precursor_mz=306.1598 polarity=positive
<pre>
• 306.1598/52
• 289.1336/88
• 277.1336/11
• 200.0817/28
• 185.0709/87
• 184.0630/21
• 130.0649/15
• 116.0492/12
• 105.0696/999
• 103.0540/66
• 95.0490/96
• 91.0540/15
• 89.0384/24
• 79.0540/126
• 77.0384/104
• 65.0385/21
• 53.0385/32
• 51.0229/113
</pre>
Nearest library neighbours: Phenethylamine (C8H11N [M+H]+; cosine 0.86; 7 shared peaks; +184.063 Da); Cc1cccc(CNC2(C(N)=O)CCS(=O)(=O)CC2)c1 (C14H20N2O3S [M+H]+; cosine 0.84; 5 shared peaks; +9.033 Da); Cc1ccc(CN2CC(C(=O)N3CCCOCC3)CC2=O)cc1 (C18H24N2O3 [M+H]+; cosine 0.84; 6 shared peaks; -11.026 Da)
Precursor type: [M+H]+
Predicted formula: C19H19N3O
Give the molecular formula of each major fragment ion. 289.1336 C19H17N2O+; 105.0696 C8H9+; 95.0490 C6H7O+; 79.0540 C6H7+; 77.0384 C6H5+
Any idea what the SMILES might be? Cc1ccc(CNCc2cccc(Oc3ncccn3)c2)cc1
Which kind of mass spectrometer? Orbitrap ID-X, MSn scans merged into one pseudo-MS2
Energy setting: NCE 20/30/40/60 merged
